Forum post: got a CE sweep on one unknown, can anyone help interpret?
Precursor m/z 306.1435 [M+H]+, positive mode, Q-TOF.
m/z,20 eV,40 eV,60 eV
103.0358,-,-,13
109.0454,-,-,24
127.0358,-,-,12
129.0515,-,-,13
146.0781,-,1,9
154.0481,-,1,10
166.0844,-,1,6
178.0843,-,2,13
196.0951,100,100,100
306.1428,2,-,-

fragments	196.0951 C8H13F3NO+; 178.0843 C8H11F3N+; 154.0481 C5H7F3NO+; 129.0515 C7H7F2+; 103.0358 C5H5F2+
formula	C13H18F3N3O2
smiles	OC1(C(F)(F)F)CCCN(Cc2nc(C3CC3)no2)CC1
